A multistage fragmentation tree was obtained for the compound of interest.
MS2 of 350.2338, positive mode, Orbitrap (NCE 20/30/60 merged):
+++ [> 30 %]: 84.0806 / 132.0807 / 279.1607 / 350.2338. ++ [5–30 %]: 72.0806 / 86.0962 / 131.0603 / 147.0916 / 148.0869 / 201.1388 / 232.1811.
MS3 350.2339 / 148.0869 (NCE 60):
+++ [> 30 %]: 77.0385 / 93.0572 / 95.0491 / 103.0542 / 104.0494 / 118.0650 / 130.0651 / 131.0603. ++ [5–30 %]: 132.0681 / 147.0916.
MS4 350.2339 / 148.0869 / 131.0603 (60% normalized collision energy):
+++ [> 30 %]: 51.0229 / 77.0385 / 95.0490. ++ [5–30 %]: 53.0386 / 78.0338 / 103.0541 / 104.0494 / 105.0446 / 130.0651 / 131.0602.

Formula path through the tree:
C21H28N5+, minus C13H18N2 gives C8H10N3+, minus H3N gives C8H7N2+
Q: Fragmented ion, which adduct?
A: [M+H]+
Q: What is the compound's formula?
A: C21H27N5
Q: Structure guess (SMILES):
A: C(CN)CCN(Cc1nc2ccccc2[nH]1)C1CCCc2cccnc21
